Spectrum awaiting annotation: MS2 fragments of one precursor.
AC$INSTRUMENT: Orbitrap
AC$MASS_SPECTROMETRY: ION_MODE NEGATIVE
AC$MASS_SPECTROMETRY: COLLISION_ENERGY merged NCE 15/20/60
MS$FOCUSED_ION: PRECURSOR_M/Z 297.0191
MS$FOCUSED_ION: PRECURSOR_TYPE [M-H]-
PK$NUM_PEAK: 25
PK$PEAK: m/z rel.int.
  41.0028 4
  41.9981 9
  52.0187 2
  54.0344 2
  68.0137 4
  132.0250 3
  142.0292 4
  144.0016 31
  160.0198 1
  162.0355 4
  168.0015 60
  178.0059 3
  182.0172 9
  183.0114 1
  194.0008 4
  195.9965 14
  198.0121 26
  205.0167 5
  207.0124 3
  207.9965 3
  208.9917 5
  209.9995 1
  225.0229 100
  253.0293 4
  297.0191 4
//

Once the [M-H]- adduct is accounted for, M = 297.0191 + 1.0073 = 298.0264 Da.
41 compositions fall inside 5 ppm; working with C11H8ClFN4O3 (-1.7 ppm; RDBE 9).
Formulas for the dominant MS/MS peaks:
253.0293 C10H7ClFN4O-, loss of carbon dioxide (CO2)
144.0016 C6H4ClFN-, loss of C5H3N3O3
41.9981 CNO-, loss of C10H7ClFN3O2; cyanate
41.0028 C2HO-, loss of C9H6ClFN4O2
Substructures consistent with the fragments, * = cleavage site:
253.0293 *Cn1cc(C(=O)Nc2ccc(Cl)c(F)c2)nn1
144.0016 *Nc1ccc(Cl)c(F)c1
Assigned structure O=C(O)Cn1cc(C(=O)Nc2ccc(Cl)c(F)c2)nn1; molecular formula C11H8ClFN4O3.
